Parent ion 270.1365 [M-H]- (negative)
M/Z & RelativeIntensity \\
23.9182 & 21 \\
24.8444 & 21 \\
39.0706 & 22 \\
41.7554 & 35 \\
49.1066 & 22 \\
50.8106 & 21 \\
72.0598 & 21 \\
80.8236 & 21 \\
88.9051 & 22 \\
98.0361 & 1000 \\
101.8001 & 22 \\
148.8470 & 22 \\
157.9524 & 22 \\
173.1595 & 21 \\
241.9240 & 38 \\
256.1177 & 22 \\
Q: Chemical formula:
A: C14H17N5O
Q: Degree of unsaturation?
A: 9
Q: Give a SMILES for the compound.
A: O=C(Cn1cnnn1)NCC1CCCc2ccccc21
Q: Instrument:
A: Bruker timsTOF Pro 2
Q: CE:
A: 20/40/60 eV combined
Q: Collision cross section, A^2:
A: 175.8
